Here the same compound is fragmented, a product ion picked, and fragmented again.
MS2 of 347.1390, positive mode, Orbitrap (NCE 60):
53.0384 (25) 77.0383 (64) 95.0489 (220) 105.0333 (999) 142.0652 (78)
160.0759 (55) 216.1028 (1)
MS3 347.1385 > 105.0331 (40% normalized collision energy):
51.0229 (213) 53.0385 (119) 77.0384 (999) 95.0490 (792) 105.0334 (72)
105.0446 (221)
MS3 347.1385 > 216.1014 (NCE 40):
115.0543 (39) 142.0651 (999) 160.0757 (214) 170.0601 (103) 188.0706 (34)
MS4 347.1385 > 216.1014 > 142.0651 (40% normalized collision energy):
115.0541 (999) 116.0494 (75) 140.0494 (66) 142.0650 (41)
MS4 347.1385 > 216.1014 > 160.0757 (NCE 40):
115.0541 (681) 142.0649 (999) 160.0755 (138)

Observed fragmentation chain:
C21H19N2O3+ -(C14H14N2O2)-> C7H5O+
C21H19N2O3+ -(C8H5NO)-> C13H14NO2+ -(C3H6O2)-> C10H8N+
C21H19N2O3+ -(C8H5NO)-> C13H14NO2+ -(C3H4O)-> C10H10NO+
1. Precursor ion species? [M+H]+
2. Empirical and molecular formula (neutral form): C21H18N2O3
3. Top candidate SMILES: CCOC(=O)CC1(C#N)c2ccccc2C=CN1C(=O)c1ccccc1
